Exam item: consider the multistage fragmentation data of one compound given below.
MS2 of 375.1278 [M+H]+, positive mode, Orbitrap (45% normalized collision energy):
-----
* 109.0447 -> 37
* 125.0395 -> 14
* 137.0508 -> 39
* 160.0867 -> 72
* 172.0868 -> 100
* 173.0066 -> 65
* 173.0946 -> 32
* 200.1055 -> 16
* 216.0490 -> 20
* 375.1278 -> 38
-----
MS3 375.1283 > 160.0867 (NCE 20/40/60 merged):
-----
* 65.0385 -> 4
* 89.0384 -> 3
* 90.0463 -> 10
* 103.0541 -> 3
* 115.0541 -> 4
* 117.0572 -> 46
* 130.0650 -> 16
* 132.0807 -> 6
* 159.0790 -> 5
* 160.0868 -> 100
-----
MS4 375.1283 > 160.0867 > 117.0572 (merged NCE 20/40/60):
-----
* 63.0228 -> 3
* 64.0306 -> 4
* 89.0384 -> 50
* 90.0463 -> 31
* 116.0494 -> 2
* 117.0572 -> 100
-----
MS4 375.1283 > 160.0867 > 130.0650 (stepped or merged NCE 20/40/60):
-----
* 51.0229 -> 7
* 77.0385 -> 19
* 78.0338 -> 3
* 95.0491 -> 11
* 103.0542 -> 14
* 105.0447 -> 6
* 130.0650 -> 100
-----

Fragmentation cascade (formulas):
C18H20FN4O2S+ -(C9H10FNO2S)-> C9H10N3+ -(CH3N2)-> C8H7N+
C18H20FN4O2S+ -(C9H10FNO2S)-> C9H10N3+ -(H2N2)-> C9H8N+
1. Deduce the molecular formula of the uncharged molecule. C18H19FN4O2S
2. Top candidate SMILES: S(=O)(=O)(NCCn1nc(-c2cccnc2)cc1C)c1ccc(F)cc1C
